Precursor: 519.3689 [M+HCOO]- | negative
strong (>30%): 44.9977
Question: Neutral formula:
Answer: C30H50O4
Question: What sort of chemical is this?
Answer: Lipids and lipid-like molecules / Steroids and steroid derivatives
Question: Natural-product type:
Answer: Terpenoids / Triterpenoids / Cucurbitane triterpenoids
Question: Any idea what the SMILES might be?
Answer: CC(CCC(O)C(C)(C)O)C1CCC2(C)C3CC=C4C(CCC(O)C4(C)C)C3(C)C(=O)CC12C
Question: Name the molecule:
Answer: Bryodulcosigenin
Question: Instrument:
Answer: Orbitrap ID-X
Question: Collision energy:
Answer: 20% (normalized)
